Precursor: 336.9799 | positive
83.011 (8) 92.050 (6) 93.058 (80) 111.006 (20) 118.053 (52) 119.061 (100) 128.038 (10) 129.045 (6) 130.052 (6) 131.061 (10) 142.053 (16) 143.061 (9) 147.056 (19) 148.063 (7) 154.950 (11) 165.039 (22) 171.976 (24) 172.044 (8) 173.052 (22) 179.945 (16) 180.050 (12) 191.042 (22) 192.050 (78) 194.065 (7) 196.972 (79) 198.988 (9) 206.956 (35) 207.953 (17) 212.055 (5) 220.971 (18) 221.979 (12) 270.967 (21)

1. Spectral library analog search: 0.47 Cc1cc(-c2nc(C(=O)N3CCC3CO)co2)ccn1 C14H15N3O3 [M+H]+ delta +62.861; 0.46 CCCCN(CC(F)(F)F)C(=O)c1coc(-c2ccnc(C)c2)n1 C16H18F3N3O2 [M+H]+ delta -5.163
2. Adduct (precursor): [M+H]+
3. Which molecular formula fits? C11H8BrF3N2O2
4. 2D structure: O=C1CN(C(=O)CC(F)(F)F)c2cc(Br)ccc2N1
5. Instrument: Bruker timsTOF Pro 2
6. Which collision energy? 60 eV
7. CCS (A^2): 160.1
